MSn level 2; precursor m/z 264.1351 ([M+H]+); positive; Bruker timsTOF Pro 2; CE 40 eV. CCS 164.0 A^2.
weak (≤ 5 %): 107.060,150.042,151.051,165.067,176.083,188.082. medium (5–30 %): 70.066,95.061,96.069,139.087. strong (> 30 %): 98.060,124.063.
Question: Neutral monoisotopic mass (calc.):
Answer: 263.1270
Question: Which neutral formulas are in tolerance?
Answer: C10H18FN3O4 (-1.2 ppm), C13H17N3O3 (+3.2 ppm), C10H21N3O3S (-9.6 ppm), C13H20ClF2N (+9.8 ppm); 12 CHNOPSFCl formulas within 10 ppm
Question: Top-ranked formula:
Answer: C13H17N3O3
Question: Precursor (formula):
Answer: C13H18N3O3+
Question: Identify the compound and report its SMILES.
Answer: COc1ncc(C)cc1NC(=O)C1CCCC(=O)N1
